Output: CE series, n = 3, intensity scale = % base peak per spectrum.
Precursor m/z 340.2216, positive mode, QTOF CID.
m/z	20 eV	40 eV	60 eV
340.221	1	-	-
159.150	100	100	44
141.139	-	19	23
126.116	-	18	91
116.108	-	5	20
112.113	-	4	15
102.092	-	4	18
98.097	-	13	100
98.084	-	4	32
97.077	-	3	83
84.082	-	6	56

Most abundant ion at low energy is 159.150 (C8H19N2O+); at high energy it is 98.097 (C6H12N+).
State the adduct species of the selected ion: [M+H]+
Write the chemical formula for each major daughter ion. 159.150 C8H19N2O+, 141.139 C8H17N2+, 126.116 C7H14N2+, 116.108 C6H14NO+, 112.113 C7H14N+, 102.092 C5H12NO+, 98.097 C6H12N+, 98.084 C5H10N2+
State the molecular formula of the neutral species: C15H28F3N3O2
Q: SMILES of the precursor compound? CCC(C)C(NC(=O)N1CCN(CC(C)O)CC1C)C(F)(F)F
